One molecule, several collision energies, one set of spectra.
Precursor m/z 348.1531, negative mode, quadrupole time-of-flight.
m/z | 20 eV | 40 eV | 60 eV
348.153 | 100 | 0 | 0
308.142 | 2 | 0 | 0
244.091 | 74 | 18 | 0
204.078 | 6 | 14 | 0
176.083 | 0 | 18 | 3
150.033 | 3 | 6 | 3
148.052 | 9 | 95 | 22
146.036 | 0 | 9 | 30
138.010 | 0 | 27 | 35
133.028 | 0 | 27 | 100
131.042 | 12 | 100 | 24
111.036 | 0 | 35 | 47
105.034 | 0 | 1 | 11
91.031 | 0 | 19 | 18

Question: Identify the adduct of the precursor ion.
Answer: [M-H]-
Question: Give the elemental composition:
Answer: C18H21F2N3O2
Question: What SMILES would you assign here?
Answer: CCC1(CNC(=O)c2cnn(C)c2C(F)F)OCCc2ccccc21
